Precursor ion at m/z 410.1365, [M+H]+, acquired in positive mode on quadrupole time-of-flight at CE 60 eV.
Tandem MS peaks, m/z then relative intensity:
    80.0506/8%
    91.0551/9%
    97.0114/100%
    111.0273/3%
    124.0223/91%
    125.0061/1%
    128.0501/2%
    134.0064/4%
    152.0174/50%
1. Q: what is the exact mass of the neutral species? 409.1283
2. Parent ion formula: C22H24N3OS2+
3. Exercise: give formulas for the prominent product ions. 152.0174 C7H6NOS+; 134.0064 C7H4NS+; 124.0223 C6H6NS+; 97.0114 C5H5S+; 91.0551 C7H7+
4. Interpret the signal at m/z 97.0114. C5H5S+
5. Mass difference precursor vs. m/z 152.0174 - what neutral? C15H18N2S
6. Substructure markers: 91.0551 = benzyl/tropylium
7. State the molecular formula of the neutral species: C22H23N3OS2
8. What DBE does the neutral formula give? 13
9. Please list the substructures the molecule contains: amide; tertiary amine; benzene ring; thiophene; thiazole
10. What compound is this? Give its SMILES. O=C(NCC(c1ccccc1)N1CCc2sccc2C1)c1scnc1C1CC1
